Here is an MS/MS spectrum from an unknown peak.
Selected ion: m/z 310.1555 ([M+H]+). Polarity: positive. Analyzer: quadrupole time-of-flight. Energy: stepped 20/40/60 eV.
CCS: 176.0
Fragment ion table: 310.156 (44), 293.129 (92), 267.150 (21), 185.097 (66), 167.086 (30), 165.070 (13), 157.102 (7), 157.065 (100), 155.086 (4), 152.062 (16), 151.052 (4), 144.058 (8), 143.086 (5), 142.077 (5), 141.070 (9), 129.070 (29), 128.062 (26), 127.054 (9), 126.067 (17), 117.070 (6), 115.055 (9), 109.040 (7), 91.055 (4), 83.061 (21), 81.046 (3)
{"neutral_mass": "309.1477", "formula": "C18H19N3O2", "rdbe": "11", "groups": "amide, benzene ring", "smiles": "NC(=O)c1cc(NC(=O)C2CC23CCCc2ccccc23)c[nH]1", "name": "4-({3',4'-dihydro-2'H-spiro[cyclopropane-1,1'-naphthalen]-3-yl}amido)-1H-pyrrole-2-carboxamide"}
